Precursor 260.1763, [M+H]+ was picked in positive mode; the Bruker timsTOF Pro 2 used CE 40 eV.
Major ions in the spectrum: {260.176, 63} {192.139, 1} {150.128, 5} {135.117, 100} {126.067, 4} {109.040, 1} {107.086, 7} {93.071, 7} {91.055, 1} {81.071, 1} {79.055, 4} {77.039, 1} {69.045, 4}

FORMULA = C15H21N3O
SMILES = O=C(Cn1ccnc1)NC12CC3CC(CC(C3)C1)C2
